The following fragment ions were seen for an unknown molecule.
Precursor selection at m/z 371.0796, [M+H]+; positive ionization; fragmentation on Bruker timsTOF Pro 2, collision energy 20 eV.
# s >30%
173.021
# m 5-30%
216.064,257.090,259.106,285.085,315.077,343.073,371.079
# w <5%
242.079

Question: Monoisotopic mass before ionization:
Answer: 370.0711
Question: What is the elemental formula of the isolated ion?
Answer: C15H14F3N4O2S+
Question: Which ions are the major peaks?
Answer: 285.085 C13H12F3N2O2+; 259.106 C12H14F3N2O+; 257.090 C12H12F3N2O+; 242.079 C12H11F3NO+; 216.064 C10H9F3NO+; 173.021 C8H4F3O+
Question: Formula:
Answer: C15H13F3N4O2S
Question: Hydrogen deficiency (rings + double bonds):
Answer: 10
Question: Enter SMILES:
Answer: O=C(c1ccc(C(F)(F)F)cc1)N1CCN(C(=O)c2cnns2)CC1
Question: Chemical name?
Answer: 1-(1,2,3-thiadiazole-5-carbonyl)-4-[4-(trifluoromethyl)benzoyl]piperazine
